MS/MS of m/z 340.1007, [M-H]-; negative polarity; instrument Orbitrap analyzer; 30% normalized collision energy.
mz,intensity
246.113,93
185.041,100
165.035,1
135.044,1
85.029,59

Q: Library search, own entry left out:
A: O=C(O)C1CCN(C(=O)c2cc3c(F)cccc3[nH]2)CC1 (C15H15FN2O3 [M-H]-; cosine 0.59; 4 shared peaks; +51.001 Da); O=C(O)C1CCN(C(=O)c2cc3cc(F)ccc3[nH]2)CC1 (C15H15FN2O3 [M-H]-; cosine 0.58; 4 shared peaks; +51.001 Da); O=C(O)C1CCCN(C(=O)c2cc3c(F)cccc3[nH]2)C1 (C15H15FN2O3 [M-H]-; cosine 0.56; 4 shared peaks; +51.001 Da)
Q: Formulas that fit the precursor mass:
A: C9H17F2N7O3S (-0.6 ppm), C16H17F2NO5 (+1.5 ppm), C11H21ClFN5O2S (-2.6 ppm), C9H15ClF3N9 (-3.3 ppm); 35 CHNOPSFCl formulas within 5 ppm
Q: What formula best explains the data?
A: C16H17F2NO5
Q: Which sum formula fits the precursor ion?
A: C16H16F2NO5-
Q: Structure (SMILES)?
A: O=C(O)C1(C(=O)N2CCOC(c3cccc(OC(F)F)c3)C2)CC1
